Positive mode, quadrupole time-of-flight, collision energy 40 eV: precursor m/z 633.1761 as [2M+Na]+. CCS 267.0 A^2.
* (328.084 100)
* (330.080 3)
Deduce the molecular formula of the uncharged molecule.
C15H16ClN3O2
